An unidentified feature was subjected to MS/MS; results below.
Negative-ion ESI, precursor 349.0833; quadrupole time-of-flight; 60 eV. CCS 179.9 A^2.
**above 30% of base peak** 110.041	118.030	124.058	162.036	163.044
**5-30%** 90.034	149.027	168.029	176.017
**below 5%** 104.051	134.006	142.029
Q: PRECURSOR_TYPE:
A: [M-H]-
Q: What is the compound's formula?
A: C17H16F2N2O2S
Q: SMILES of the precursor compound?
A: Cc1ccc(NC(=O)CSCC(=O)Nc2ccccc2F)cc1F
